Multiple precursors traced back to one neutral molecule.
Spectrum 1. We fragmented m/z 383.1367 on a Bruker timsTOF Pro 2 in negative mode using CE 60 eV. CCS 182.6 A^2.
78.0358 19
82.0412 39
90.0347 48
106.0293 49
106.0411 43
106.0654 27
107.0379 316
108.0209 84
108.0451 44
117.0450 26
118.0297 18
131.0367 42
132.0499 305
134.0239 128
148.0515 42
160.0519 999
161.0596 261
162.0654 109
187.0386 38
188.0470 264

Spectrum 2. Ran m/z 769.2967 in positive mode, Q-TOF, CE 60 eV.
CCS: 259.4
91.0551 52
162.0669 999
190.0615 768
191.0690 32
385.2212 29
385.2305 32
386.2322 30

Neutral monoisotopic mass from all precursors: 384.1440 from 383.1367 as [M-H]-; 384.1447 from 769.2967 as [2M+H]+.
FORMULA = C19H20N4O5
FRAGMENTS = from the [2M+H]+ precursor, 191.0690 C11H11O3+; 190.0615 C9H8N3O2+; 162.0669 C8H8N3O+; 91.0551 C7H7+
SMILES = O=C(O)CCCOc1ccc(NC(=O)Cc2c(C)[nH]c3ccnn3c2=O)cc1
NAME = 4-[4-(2-{5-methyl-7-oxo-4H,7H-pyrazolo[1,5-a]pyrimidin-6-yl}acetamido)phenoxy]butanoic acid
